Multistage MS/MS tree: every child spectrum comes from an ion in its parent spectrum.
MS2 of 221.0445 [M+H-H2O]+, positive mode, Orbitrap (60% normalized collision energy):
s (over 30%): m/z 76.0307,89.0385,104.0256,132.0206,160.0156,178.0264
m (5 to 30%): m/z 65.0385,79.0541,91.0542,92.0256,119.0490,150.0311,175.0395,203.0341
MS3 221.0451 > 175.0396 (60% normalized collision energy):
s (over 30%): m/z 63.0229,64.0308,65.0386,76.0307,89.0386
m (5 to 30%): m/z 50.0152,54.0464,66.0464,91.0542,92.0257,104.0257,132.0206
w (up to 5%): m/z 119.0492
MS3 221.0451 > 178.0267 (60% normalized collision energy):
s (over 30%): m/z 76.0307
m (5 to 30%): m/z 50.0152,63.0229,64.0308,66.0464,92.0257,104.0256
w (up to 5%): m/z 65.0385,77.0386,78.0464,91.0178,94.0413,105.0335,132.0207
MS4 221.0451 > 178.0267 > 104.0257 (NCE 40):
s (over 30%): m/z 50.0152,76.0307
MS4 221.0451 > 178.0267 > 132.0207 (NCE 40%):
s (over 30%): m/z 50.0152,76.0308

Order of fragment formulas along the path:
C11H9O5+ -(CH2O2)-> C10H7O3+
C11H9O5+ -(C2H3O)-> C9H6O4+ -(C2H2O3)-> C7H4O+
C11H9O5+ -(C2H3O)-> C9H6O4+ -(CH2O2)-> C8H4O2+
formula	C11H10O6
smiles	COc1cc2c(c(O)c1C(=O)O)C(=O)OCC2
